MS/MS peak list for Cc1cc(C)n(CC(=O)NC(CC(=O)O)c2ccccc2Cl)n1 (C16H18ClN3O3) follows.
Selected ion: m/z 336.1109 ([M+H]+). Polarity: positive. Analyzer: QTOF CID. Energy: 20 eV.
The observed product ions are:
109.0765 [129] = C6H9N2+
136.0878 [34] = C7H10N3+
137.0717 [24] = C7H9N2O+
141.0107 [203]
154.0980 [512] = C7H12N3O+
155.0821 [31]
165.0108 [169] = C9H6ClO+
180.0773 [48] = C8H10N3O2+
276.0905 [379] = C14H15ClN3O+
318.1014 [101] = C16H17ClN3O2+
336.1114 [999] = C16H19ClN3O3+
